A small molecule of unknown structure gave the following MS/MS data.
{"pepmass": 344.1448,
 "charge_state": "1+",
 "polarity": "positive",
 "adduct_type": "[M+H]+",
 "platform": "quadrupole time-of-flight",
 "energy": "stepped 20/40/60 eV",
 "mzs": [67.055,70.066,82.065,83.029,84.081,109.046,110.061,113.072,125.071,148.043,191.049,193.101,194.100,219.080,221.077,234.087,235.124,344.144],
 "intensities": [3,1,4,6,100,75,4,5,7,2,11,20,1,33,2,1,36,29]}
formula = C15H22FN3O3S
smiles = CN(C1CCN(C(=O)NCc2ccc(F)cc2)CC1)S(C)(=O)=O
name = N-[(4-fluorophenyl)methyl]-4-(N-methylmethanesulfonamido)piperidine-1-carboxamide
